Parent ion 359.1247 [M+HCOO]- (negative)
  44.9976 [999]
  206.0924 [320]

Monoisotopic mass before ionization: 314.1267. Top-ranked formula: C17H18N2O4. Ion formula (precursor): C18H19N2O6-. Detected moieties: amide, benzene ring. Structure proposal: O=C(NCc1cc(-c2ccc3c(c2)OCCO3)on1)C1CCC1. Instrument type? Orbitrap ID-X. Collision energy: NCE 20.
